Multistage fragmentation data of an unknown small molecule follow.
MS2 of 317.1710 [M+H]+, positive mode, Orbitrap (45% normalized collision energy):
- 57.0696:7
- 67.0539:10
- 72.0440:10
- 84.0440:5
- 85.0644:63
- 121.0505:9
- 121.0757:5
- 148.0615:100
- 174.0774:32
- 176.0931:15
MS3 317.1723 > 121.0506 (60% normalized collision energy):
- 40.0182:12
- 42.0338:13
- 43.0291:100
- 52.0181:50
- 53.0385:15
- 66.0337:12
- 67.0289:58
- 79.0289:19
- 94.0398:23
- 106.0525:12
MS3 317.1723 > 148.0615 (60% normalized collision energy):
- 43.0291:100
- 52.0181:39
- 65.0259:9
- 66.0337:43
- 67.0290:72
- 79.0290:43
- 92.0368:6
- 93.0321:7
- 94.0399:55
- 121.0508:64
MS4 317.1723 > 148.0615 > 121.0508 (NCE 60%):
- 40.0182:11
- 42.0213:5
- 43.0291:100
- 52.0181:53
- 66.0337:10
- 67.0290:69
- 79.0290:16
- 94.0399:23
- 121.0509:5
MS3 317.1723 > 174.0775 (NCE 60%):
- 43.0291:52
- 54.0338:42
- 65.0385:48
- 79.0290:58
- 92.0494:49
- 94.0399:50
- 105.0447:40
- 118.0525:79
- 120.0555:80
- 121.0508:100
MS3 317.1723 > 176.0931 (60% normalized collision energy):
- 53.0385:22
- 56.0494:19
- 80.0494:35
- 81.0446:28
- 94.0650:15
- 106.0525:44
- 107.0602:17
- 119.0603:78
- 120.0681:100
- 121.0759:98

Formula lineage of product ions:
C15H21N6O2+ -(C10H16N2O2)-> C5H5N4+
C15H21N6O2+ -(C9H15NO2)-> C6H6N5+ -(CHN)-> C5H5N4+
C15H21N6O2+ -(C7H13NO2)-> C8H8N5+
C15H21N6O2+ -(C7H11NO2)-> C8H10N5+
Top-ranked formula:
C15H20N6O2
Structure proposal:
CN(C(=O)C1CCCCO1)C1CN(c2ccc3nncn3n2)C1
